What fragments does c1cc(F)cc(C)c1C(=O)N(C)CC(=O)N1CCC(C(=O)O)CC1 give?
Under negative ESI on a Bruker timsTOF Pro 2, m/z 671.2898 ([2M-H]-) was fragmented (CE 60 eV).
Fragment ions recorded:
128.072	100	C6H10NO2-
164.052	2	C9H7FNO-
166.067	5	C9H9FNO-
206.062	3	C11H9FNO2-
291.152	16	C16H20FN2O2-
335.141	47	C17H20FN2O4-
Ion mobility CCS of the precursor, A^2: 262.2
